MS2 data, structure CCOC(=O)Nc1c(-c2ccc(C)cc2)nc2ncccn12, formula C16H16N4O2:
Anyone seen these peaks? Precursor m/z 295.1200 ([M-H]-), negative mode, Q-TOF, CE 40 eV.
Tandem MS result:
92.0256:6 169.0644:2 180.0562:3 194.0723:3[C12H8N3-] 221.0832:6[C13H9N4-] 249.0786:100[C14H9N4O-]
